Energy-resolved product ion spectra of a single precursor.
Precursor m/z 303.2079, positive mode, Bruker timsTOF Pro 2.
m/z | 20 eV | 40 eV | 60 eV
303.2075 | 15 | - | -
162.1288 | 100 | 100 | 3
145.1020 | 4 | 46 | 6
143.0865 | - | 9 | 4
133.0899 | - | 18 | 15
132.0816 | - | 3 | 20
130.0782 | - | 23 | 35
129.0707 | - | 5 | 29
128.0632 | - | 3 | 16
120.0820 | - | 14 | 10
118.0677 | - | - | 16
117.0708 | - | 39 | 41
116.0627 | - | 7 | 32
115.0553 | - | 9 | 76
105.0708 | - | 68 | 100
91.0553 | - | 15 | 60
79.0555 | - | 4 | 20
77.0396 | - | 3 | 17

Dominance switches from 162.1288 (C11H16N+) to 105.0708 (C8H9+) across the collision energy range.
Adduct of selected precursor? [M+H]+. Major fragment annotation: 162.1288 C11H16N+, 145.1020 C11H13+, 133.0899 C9H11N+, 132.0816 C9H10N+, 130.0782 C10H10+, 129.0707 C10H9+, 128.0632 C10H8+, 117.0708 C9H9+. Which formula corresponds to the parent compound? C18H26N2O2. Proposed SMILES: Cc1ccccc1C1(CNC(=O)NC2CCC(O)CC2)CC1.
